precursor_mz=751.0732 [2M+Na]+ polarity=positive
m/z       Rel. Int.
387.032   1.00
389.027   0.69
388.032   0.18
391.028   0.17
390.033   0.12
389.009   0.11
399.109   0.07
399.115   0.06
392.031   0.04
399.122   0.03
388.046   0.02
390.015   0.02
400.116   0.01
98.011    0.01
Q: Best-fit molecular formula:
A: C14H18Cl2N2O3S
Q: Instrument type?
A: Bruker timsTOF Pro 2
Q: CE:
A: 20/40/60 eV combined
Q: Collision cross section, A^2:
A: 260.0
